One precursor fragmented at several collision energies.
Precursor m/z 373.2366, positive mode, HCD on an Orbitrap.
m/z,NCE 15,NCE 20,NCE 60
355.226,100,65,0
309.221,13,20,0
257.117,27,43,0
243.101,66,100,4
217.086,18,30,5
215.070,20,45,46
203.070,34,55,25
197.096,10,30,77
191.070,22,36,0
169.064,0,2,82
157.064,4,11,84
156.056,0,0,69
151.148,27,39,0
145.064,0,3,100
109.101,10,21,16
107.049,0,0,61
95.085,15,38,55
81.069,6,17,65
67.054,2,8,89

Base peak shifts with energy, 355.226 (C23H31O3+) first, then 145.064 (C10H9O+) at the top of the ramp.
1. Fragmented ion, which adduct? [M+H-H2O]+
2. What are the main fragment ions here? 355.226 C23H31O3+, 309.221 C22H29O+, 257.117 C16H17O3+, 243.101 C15H15O3+, 217.086 C13H13O3+, 215.070 C13H11O3+, 203.070 C12H11O3+, 197.096 C14H13O+
3. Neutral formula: C23H34O5
4. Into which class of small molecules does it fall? Benzenoids > Benzene and substituted derivatives > Phenoxyacetic acid derivatives
5. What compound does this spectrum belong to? Treprostinil
6. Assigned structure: CCCCCC(O)CCC1C(O)CC2Cc3c(cccc3OCC(=O)O)CC21
